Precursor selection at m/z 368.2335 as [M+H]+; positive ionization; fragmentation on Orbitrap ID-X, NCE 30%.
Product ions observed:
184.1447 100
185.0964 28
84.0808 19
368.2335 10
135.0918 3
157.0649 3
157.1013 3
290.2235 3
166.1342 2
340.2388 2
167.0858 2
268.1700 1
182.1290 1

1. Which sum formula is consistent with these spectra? C22H29N3O2
2. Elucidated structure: O=C(C1CC12CCCc1ccccc12)N1CCCC(N2CCNCC2=O)C1
